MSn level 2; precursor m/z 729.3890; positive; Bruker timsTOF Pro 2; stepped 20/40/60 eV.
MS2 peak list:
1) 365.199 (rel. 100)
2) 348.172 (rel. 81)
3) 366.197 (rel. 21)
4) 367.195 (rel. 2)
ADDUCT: [2M+H]+
NEUTRAL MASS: 364.1899
FORMULA: C21H24N4O2
PRECURSOR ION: C42H49N8O4+
FRAGMENTS: 365.199 C21H25N4O2+, 348.172 C21H22N3O2+
GROUPS: amide; benzene ring; pyrazole
SMILES: NC(=O)c1ccn(-c2ccc(NC(=O)C3C4CC5CC(C4)CC3C5)cc2)n1
NAME: 1-[4-(adamantane-2-amido)phenyl]-1H-pyrazole-3-carboxamide
